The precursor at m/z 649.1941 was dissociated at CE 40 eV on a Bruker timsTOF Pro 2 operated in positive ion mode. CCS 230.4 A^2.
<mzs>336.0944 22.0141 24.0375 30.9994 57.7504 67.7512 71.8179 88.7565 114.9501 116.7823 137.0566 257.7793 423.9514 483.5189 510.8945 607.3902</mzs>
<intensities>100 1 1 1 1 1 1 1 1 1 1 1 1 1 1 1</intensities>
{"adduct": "[2M+Na]+", "formula": "C14H14F3N3O2", "precursor_ion": "C28H28F6N6NaO4+", "smiles": "C(=O)(NC(C)c1ccc(OC)cc1)c1nc[nH]c1C(F)(F)F"}
